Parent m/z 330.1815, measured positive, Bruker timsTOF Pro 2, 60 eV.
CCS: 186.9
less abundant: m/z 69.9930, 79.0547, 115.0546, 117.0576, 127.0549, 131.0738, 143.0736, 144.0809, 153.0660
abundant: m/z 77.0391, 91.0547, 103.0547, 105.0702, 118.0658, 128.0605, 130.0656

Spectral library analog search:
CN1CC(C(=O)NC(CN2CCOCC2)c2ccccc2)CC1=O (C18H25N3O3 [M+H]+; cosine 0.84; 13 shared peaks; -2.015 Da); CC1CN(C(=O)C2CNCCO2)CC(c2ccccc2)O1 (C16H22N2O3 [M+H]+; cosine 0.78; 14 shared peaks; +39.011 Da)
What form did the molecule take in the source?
[M+H]+
Assigned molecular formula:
C18H23N3O3
Structure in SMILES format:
CC1CN(C(=O)Nc2cc(C(C)C)on2)CC(c2ccccc2)O1
